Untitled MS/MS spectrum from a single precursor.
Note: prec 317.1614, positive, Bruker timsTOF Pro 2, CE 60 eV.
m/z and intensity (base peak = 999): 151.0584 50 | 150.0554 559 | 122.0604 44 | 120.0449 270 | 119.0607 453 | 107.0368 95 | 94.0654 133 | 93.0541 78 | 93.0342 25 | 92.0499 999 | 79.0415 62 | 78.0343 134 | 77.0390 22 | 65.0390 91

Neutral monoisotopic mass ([M+H]+): 317.1614 - 1.0073 = 316.1541 Da
Against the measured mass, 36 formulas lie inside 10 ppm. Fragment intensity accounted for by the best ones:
C13H21FN4O4 -1.8 ppm, 100%
C16H20N4O3 +1.8 ppm, 98%
C10H21N8O2P +5.1 ppm, 100%
C9H17FN10O2 +6.7 ppm, 100%
Tie-break: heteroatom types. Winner C16H20N4O3 (+1.8 ppm, RDBE 9); runner-up C13H21FN4O4 needs more element kinds.
Annotated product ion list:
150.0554 C8H8NO2+, loss of C8H13N3O
120.0449 C7H6NO+, loss of C9H15N3O2
119.0607 C7H7N2+, loss of C9H14N2O3
92.0499 C6H6N+, loss of C10H15N3O3
78.0343 C5H4N+, loss of C11H17N3O3
Bond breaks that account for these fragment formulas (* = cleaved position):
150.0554 *C(=O)c1ccc(C)nc1OC
120.0449 *c1ccc(C)nc1OC
92.0499 *c1ccc(C)nc1*
Taken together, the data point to COc1nc(C)ccc1C(=O)N1CC(OC)CC1c1ncc[nH]1 (C16H20N4O3).
